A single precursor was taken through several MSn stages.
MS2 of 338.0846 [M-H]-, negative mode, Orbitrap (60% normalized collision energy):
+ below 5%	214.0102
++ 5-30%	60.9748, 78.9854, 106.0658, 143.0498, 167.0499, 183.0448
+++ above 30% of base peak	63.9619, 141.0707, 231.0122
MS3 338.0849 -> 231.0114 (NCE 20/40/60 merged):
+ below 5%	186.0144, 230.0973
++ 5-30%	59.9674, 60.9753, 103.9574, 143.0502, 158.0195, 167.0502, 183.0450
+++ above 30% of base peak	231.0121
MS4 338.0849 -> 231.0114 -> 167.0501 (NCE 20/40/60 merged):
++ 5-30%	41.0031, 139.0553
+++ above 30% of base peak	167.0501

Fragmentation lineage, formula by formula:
C19H16NO3S- -(C7H9N)-> C12H7O3S-
1. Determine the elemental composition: C19H17NO3S
2. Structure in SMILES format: O=S(=O)(CC(=O)Nc1cccc(C)c1)c1ccc2ccccc2c1
